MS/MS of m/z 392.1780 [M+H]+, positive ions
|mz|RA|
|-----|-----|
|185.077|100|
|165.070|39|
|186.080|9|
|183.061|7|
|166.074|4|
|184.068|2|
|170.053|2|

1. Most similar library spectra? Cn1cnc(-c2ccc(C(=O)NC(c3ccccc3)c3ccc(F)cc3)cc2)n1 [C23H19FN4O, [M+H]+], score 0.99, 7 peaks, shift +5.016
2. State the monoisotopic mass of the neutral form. 391.1696
3. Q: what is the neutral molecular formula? C23H22FN3O2
4. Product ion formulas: 185.077 C13H10F+, 183.061 C13H8F+, 165.070 C13H9+
5. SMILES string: O=C(NC(c1ccccc1)c1ccc(F)cc1)c1cc(N2CCOCC2)ccn1
6. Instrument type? Bruker timsTOF Pro 2
7. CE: 40 eV
8. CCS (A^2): 202.9
